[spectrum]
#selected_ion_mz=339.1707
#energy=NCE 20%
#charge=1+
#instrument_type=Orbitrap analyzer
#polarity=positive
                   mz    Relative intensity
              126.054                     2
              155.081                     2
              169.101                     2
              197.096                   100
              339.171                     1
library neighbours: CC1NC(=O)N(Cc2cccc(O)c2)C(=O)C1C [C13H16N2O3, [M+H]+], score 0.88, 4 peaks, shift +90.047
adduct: [M+H]+
formula: C20H22N2O3
fragments: 197.096 C14H13O+
rdbe: 11
smiles: Cc1ccc(Oc2ccccc2CNC(=O)C2CCNC(=O)C2)cc1
